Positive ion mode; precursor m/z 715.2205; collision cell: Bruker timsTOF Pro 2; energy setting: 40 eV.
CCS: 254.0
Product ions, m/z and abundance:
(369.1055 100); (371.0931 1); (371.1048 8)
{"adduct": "[2M+Na]+", "formula": "C15H20F2N2O3S", "fragments": "369.1055 C15H20F2N2NaO3S+"}
